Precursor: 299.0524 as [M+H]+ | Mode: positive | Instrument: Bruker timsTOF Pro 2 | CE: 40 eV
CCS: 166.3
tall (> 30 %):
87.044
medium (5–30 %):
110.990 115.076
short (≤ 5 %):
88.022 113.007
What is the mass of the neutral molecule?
298.0446
Composition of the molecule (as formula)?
C12H14N2O3S2
Anyone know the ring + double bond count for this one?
7
Structure, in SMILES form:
CCOC(=O)CCCSc1nnc(-c2cccs2)o1
